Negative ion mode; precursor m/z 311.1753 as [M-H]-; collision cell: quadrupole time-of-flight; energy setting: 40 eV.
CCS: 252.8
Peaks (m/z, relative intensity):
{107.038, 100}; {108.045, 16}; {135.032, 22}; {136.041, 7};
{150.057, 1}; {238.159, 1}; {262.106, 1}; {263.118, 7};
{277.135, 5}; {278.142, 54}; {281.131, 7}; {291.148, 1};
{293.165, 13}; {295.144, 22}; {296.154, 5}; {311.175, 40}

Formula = C19H24N2O2
Rdbe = 9
Groups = amide; benzene ring; pyridine
Smiles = CC(C)(C)c1ccc(CN(C)C(=O)c2c[nH]c(C)cc2=O)cc1
Name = N-[(4-tert-butylphenyl)methyl]-N,6-dimethyl-4-oxo-1,4-dihydropyridine-3-carboxamide
